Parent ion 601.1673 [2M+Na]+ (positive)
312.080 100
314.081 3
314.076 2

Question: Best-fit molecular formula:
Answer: C14H15N3O2S
Question: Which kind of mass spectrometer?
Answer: Bruker timsTOF Pro 2
Question: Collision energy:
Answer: 20 eV
Question: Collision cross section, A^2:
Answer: 219.8
